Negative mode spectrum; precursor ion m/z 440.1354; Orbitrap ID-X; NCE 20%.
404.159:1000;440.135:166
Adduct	[M+Cl]-
Formula	C21H22F3N3O2
Fragments	404.159 C21H21F3N3O2-
Neutral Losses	ClH (hydrogen chloride) to 404.159
Smiles	O=C(CNC(=O)c1cccc(C(F)(F)F)c1)NC1CCN(Cc2ccccc2)C1
